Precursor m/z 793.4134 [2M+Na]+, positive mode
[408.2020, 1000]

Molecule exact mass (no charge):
385.2114
Give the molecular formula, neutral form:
C20H27N5O3
MS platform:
Bruker timsTOF Pro 2
Collision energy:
20 eV
Collision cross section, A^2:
274.2
